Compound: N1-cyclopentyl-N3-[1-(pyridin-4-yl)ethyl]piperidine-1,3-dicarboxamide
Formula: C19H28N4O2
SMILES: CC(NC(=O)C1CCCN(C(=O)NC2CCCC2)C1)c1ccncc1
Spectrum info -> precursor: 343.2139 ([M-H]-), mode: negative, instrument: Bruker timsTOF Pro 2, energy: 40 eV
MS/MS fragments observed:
strong (>30%): 232.147
medium (5-30%): 163.086 [C9H11N2O-] 217.123
weak (<5%): 78.035 [C5H4N-] 127.087 [C6H11N2O-] 217.118
Ion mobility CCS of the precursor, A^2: 184.3
